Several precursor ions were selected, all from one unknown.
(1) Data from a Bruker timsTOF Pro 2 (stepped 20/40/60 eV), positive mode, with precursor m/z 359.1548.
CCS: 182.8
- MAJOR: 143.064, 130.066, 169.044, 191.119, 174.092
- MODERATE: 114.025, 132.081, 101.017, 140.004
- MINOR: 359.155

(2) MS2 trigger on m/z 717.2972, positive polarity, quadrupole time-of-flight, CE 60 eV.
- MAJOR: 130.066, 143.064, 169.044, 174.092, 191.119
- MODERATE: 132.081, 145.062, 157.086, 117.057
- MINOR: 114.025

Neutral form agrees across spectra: 358.1475 from 359.1548 as [M+H]+, 358.1450 from 717.2972 as [2M+H]+.
Question: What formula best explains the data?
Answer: C18H22N4O2S
Question: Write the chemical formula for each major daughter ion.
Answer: from the [M+H]+ precursor, 191.119 C11H15N2O+, 174.092 C11H12NO+, 169.044 C7H9N2OS+, 143.064 C6H11N2S+, 130.066 C9H8N+
Question: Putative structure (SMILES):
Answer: CCCc1cnc(NC(=O)NC(CO)Cc2c[nH]c3ccccc23)s1
